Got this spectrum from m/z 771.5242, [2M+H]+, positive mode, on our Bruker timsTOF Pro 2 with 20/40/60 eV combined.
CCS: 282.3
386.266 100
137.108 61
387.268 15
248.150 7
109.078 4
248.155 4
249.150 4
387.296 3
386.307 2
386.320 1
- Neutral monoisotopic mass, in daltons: 385.2590
- Neutral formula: C20H31N7O
- Elemental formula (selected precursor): C40H63N14O2+
- RDBE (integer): 9
- List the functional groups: amide, primary amine, pyrrolidine, pyrazole, pyrimidine
- Canonical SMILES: Cc1nc(C(=O)N(C)Cc2cn(C)nc2C(C)C)nc(N2CCC(N)C2)c1C
